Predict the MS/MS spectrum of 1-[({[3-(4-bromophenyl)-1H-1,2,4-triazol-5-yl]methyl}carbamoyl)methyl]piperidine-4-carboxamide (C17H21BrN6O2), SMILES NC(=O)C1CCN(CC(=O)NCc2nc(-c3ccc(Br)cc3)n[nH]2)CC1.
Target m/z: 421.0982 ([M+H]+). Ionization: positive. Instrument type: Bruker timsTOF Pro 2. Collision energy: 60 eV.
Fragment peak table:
84.081 8
95.074 11
96.081 71
98.061 43
112.076 33
124.076 13
141.103 100
235.983 21
CCS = 204.8
